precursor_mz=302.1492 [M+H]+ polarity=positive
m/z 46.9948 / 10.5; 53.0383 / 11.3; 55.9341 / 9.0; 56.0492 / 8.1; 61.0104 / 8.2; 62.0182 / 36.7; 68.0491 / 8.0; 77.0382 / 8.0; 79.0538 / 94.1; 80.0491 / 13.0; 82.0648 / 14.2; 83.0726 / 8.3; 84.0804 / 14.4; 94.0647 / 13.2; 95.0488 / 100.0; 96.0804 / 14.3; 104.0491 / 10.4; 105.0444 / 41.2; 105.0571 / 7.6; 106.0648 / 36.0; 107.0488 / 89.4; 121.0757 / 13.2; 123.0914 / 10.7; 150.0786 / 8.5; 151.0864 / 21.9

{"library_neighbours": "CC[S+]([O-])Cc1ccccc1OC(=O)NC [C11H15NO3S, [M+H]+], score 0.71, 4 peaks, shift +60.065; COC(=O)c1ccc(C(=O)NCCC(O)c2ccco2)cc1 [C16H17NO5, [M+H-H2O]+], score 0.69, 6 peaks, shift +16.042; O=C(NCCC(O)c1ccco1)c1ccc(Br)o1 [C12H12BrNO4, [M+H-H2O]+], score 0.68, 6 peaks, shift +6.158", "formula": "C16H19N3O3", "diagnostic_ions": "84.0804 = tetrahydropyridinium (piperidine type)", "smiles": "c1(OCC(=O)N2CCC(c3cc(N)on3)CC2)ccccc1", "name": "1-[4-(5-AMINO-1,2-OXAZOL-3-YL)PIPERIDIN-1-YL]-2-PHENOXYETHAN-1-ONE", "instrument": "Orbitrap ID-X", "collision_energy": "NCE 60%"}
